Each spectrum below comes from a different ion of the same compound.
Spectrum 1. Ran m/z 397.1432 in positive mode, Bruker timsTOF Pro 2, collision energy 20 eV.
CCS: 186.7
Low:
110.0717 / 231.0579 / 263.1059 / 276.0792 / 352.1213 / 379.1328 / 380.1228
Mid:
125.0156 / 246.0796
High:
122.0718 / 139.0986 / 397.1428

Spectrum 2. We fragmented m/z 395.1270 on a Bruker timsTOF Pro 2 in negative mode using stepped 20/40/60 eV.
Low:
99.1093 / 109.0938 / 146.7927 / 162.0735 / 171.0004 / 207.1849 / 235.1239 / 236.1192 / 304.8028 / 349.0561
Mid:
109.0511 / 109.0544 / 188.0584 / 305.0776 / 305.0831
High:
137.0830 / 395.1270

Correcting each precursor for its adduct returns 396.1359 from 397.1432 as [M+H]+; 396.1343 from 395.1270 as [M-H]-.
Neutral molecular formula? C21H21ClN4O2. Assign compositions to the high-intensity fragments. from the [M+H]+ precursor, 379.1328 C21H20ClN4O+; 276.0792 C15H15ClNO2+; 139.0986 C6H11N4+; 125.0156 C7H6Cl+; 122.0718 C6H8N3+. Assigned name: 2-{3-[(4-chlorophenyl)methoxy]phenyl}-N-[1-(4H-1,2,4-triazol-3-yl)cyclobutyl]acetamide. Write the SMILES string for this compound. n1nc[nH]c1C1(NC(=O)Cc2cccc(OCc3ccc(Cl)cc3)c2)CCC1.
